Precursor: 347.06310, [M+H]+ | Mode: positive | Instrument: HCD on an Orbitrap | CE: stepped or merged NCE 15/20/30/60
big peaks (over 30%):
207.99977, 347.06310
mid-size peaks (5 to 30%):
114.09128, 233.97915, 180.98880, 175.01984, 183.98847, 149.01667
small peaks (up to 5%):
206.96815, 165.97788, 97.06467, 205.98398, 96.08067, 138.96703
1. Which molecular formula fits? C15H14N4O2S2
2. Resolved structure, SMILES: C(=O)(Nc1nc2ccc3scnc3c2s1)NC1CCOC1C=C
